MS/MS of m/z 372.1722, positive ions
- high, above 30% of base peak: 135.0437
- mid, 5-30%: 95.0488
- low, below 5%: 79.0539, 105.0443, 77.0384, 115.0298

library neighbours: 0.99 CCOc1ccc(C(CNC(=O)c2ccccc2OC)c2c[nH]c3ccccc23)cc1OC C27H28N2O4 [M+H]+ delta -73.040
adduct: [M+H]+
formula: C20H22FN3O3
smiles: c1ccc(OC)c(C(=O)N2CC3CCCC3(COc3ncc(F)cn3)C2)c1
name: 5-fluoro-2-{[2-(2-methoxybenzoyl)-octahydrocyclopenta[c]pyrrol-3a-yl]methoxy}pyrimidine
instrument: Orbitrap ID-X
collision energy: NCE 60%
